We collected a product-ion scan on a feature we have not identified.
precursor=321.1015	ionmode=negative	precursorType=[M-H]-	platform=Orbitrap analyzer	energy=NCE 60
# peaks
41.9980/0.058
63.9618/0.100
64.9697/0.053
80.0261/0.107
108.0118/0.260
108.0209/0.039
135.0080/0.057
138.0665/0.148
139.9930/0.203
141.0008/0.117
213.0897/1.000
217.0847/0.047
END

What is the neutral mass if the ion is [M-H]-? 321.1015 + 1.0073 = 322.1088 Da.
Accurate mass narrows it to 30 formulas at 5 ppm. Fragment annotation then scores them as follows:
C9H18F4N4O2S +0.4 ppm, 88%
C10H22F3N2O2PS -1.2 ppm, 88%
C14H18N4O3S -3.7 ppm, 100%
Preferred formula C14H18N4O3S -- -3.7 ppm, RDBE 8, strongest fragment support.
Formulas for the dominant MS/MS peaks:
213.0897 C12H11N3O-, loss of C2H6NO2S
141.0008 C6H5O2S-, loss of C8H12N4O
138.0665 C6H8N3O-, loss of C8H9NO2S
108.0118 C2H6NO2S-, loss of C12H11N3O
63.9618 O2S-, loss of C14H17N4O
In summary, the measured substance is Cc1cc(NC(=O)c2ccc(S(=O)(=O)N(C)C)cc2)n(C)n1, of composition C14H18N4O3S.
